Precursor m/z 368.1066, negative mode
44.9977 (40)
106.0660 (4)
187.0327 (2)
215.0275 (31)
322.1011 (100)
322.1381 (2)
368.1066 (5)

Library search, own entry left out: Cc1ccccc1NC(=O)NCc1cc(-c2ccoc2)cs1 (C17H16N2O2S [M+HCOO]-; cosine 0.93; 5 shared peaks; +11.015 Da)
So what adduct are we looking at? [M+HCOO]-
Which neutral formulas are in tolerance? C17H19ClFNO2 (-1.4 ppm), C18H17N3OS (-2.6 ppm), C18H14FN3O2 (+4.3 ppm); 29 CHNOPSFCl formulas within 5 ppm
What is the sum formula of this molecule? C18H17N3OS
Peak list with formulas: 322.1011 C18H16N3OS-; 215.0275 C11H7N2OS-; 106.0660 C7H8N-
Deduced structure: Cc1cccc(NC(=O)NCc2cncc(-c3ccsc3)c2)c1
Which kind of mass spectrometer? Orbitrap ID-X
Which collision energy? NCE 15
